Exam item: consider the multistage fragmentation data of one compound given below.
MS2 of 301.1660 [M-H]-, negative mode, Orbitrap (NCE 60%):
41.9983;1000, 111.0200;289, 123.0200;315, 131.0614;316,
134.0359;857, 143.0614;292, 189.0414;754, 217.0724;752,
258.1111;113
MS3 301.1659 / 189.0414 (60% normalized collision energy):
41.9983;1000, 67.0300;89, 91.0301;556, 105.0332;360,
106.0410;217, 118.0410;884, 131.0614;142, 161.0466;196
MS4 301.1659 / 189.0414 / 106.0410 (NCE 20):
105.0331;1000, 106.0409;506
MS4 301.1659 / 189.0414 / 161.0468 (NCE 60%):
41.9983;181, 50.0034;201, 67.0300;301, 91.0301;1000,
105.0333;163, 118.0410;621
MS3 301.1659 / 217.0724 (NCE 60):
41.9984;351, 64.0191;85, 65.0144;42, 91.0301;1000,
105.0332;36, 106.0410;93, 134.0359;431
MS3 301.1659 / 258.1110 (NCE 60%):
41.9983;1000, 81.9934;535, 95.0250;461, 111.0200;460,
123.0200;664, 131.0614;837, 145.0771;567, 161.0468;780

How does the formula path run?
C16H21N4O2-, minus C8H16 gives C8H5N4O2-, minus C3HNO2 gives C5H4N3-
C16H21N4O2-, minus C8H16 gives C8H5N4O2-, minus CO gives C7H5N4O-
C16H21N4O2-, minus C6H12 gives C10H9N4O2-
C16H21N4O2-, minus C3H7 gives C13H14N4O2-
Question: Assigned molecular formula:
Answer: C16H22N4O2
Question: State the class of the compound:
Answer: Amino acids, peptides, and analogues
Question: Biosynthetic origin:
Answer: Alkaloids > Histidine alkaloids
Question: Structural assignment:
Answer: C=CC(C)(C)c1[nH]cnc1C=C1NC(=O)C(C(C)C)NC1=O
Question: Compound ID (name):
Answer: Aurantiamine
Question: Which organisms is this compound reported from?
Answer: Penicillium neoechinulatum, Penicillium canescens, Penicillium aurantiogriseum
